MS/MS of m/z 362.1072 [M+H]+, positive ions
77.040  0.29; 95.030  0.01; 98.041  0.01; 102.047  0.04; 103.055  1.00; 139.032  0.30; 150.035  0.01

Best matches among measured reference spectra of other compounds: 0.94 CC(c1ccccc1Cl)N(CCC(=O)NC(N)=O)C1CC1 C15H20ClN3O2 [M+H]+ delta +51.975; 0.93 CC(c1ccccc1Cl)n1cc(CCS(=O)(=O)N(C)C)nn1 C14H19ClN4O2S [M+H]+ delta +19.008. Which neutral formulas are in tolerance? C13H14F3N5O4 (+0.4 ppm), C18H17ClFN3O2 (+1.6 ppm), C15H15N5O6 (-6.4 ppm), C23H17ClFN (-9.5 ppm); 96 CHNOPSFCl formulas within 10 ppm. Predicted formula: C18H17ClFN3O2. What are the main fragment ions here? 103.055 C8H7+. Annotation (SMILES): CC(NCc1nc(COc2ccc(F)cc2)no1)c1ccccc1Cl. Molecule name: [1-(2-chlorophenyl)ethyl]({3-[(4-fluorophenoxy)methyl]-1,2,4-oxadiazol-5-yl}methyl)amine. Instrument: Bruker timsTOF Pro 2. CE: 60 eV. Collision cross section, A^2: 180.5.
